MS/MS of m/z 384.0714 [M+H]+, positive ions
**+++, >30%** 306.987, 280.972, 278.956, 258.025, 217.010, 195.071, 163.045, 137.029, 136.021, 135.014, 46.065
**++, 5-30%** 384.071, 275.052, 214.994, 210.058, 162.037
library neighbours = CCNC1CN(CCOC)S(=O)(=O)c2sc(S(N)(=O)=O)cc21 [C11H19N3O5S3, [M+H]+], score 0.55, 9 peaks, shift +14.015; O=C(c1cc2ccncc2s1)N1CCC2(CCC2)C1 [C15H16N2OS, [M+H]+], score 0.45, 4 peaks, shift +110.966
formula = C12H21N3O5S3
fragments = 137.029 C7H7NS+, 136.021 C7H6NS+, 46.065 C2H8N+
class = Thienothiazines
smiles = O(C)CCCN1CC(NCC)c2cc(S(N)(=O)=O)sc2S1(=O)=O
name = Brinzolamide
instrument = Orbitrap ID-X
collision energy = NCE 20/30/60 merged
